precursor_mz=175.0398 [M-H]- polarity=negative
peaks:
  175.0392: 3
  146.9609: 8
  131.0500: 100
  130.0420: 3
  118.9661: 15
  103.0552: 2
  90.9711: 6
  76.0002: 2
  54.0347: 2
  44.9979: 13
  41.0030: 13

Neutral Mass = 176.0473
Formula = C10H8O3
Fragments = 131.0500 C9H7O-; 130.0420 C9H6O-; 44.9979 CHO2-
Rdbe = 7
Groups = carboxylic acid, benzene ring, furan
Smiles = Cc1cccc2cc(C(=O)O)oc12
Name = 7-methyl-1-benzofuran-2-carboxylic acid
Instrument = Orbitrap ID-X, MSn scans merged into one pseudo-MS2
Collision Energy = NCE 15/20/40/60 merged
